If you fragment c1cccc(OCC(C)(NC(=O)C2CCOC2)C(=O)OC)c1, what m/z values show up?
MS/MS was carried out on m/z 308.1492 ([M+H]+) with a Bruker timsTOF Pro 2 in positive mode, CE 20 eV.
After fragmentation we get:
**big peaks (over 30%)** 116.0711 [C5H10NO2+], 150.0920 [C9H12NO+], 210.1131 [C11H16NO3+], 214.1080 [C10H16NO4+]
**mid-size peaks (5 to 30%)** 99.0446 [C5H7O2+], 133.0653 [C9H9O+], 154.0866 [C8H12NO2+], 178.0870 [C10H12NO2+], 248.1286 [C14H18NO3+], 276.1236 [C15H18NO4+], 308.1494 [C16H22NO5+]
**small peaks (up to 5%)** 71.0489 [C4H7O+], 117.0553 [C5H9O3+], 137.0603 [C8H9O2+], 160.0766 [C10H10NO+], 161.0604 [C10H9O2+]
CCS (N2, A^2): 169.0
